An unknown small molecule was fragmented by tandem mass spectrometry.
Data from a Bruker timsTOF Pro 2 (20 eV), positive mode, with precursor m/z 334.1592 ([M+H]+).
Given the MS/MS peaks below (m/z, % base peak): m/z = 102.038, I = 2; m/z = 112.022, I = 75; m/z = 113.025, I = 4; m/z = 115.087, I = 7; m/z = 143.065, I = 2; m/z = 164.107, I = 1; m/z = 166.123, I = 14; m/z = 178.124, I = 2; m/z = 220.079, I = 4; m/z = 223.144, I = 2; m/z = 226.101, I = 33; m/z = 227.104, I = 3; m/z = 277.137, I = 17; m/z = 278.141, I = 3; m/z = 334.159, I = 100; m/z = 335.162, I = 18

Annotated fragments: 226.101 C10H16N3OS+; 166.123 C10H16NO+; 115.087 C5H11N2O+; 112.022 C5H6NS+
Provide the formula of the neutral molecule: C17H23N3O2S
How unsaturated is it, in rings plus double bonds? 8
Functional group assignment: urea, benzene ring, thiazole
Give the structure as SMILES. Cc1ccc(OCC(C)NC(=O)N(C)Cc2cnc(C)s2)cc1
